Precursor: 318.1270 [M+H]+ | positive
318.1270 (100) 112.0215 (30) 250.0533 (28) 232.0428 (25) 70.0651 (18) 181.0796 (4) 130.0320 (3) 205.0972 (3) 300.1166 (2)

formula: C16H19N3O2S
diagnostic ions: 70.0651 = pyrrolinium (proline/pyrrolidine immonium)
rdbe: 9
smiles: Cc1nc(COc2cccc(C(=O)NC3CCNC3)c2)cs1
instrument: Orbitrap ID-X
collision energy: 20% (normalized)
